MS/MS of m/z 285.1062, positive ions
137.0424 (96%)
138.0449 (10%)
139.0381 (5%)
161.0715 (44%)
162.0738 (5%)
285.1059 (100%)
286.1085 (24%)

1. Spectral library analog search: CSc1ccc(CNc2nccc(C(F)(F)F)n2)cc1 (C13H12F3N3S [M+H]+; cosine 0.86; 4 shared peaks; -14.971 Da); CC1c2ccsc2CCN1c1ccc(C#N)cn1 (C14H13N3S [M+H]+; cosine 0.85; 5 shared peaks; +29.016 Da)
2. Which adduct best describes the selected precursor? [M+H]+
3. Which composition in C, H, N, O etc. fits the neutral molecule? C16H16N2OS
4. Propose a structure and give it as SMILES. CSc1ccc(CNc2ccc3c(c2)C(=O)NC3)cc1
5. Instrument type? Bruker timsTOF Pro 2
6. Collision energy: 20 eV
7. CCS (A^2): 172.1
